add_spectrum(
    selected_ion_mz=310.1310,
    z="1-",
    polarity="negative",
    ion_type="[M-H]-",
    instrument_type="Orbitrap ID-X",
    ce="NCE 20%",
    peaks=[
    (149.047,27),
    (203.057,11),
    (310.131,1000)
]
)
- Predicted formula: C16H17N5O2
- Elemental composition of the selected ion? C16H16N5O2-
- Which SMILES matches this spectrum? Cc1ccc(NC(=O)CCc2c(C)nc3nc[nH]n3c2=O)cc1
